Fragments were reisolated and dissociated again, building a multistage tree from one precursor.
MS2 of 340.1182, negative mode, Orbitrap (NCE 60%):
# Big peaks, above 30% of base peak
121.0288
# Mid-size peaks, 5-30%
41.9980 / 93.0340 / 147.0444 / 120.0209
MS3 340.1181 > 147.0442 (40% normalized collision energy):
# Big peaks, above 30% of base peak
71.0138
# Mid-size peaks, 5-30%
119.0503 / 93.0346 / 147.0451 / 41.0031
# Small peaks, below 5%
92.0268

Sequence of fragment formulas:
C19H18NO5- -(C10H11NO3)-> C9H7O2-
PRECURSOR_TYPE: [M-H]-
Best-fit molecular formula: C19H19NO5
Structure, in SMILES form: COC(=O)c1ccc(C(=O)NCC2(O)CCOc3ccccc32)cc1
